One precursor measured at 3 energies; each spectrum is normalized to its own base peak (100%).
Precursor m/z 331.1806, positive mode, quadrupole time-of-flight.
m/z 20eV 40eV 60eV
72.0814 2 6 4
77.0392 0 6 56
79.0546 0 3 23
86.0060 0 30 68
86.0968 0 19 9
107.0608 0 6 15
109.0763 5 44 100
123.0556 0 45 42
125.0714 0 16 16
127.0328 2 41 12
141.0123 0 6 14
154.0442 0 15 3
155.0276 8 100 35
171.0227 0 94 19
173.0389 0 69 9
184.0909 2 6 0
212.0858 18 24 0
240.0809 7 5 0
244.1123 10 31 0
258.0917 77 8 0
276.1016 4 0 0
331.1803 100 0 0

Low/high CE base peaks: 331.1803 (C14H27N4O3S+) / 109.0763 (C6H9N2+).
1. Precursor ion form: [M+H]+
2. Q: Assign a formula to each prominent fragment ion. 258.0917 C10H16N3O3S+; 244.1123 C10H18N3O2S+; 212.0858 C9H14N3OS+; 155.0276 C6H7N2OS+; 154.0442 C6H8N3S+; 141.0123 C5H5N2OS+; 127.0328 C5H7N2S+; 109.0763 C6H9N2+
3. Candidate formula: C14H26N4O3S
4. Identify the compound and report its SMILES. CCCNC(=O)Cn1nc(C)c(S(=O)(=O)N(CC)CC)c1C
5. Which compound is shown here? 2-[4-(diethylsulfamoyl)-3,5-dimethyl-1H-pyrazol-1-yl]-N-propylacetamide
